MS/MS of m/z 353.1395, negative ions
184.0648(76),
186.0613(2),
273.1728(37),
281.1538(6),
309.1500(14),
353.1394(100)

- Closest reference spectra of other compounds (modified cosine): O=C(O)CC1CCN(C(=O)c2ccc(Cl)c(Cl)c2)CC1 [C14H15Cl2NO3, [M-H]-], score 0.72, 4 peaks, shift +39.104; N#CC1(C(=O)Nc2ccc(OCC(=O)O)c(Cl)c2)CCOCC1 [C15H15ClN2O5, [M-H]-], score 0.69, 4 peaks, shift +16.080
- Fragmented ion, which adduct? [M-H]-
- Neutral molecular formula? C16H23ClN4O3
- Give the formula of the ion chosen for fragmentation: C16H22ClN4O3-
- Major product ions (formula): 309.1500 C15H22ClN4O-, 273.1728 C15H21N4O-, 184.0648 C8H11ClN3-
- Write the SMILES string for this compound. C(C)N(CC)c1ncc(Cl)c(C(=O)NC2(C(=O)O)CCCCC2)n1
- What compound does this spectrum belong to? 1-[5-chloro-2-(diethylamino)pyrimidine-4-amido]cyclohexane-1-carboxylic acid
- Instrument: Bruker timsTOF Pro 2
- Which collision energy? 20 eV
- Collision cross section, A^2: 188.7
